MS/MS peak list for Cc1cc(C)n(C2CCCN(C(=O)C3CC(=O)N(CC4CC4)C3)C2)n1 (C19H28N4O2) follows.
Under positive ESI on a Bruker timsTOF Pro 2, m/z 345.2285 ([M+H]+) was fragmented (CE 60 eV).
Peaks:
84.081 1.00 (C5H10N+)
138.092 0.32 (C8H12NO+)
166.087 0.10 (C9H12NO2+)
110.061 0.08 (C6H8NO+)
84.045 0.05 (C4H6NO+)
97.077 0.05 (C5H9N2+)
82.066 0.05 (C5H8N+)
150.092 0.04 (C9H12NO+)
110.097 0.04 (C7H12N+)
124.040 0.03 (C6H6NO2+)
178.087 0.02 (C10H12NO2+)
96.045 0.02 (C5H6NO+)
112.039 0.02 (C5H6NO2+)
120.081 0.02 (C8H10N+)
CCS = 181.7
